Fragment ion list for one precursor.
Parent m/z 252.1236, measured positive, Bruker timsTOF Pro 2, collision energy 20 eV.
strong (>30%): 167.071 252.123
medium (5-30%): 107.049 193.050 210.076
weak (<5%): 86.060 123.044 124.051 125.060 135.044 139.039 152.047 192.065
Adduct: [M+H]+
Formula: C13H17NO4
Groups: amide; methoxy; benzene ring
Smiles: COc1cc(C(=O)NC(C)C)cc2c1OCCO2
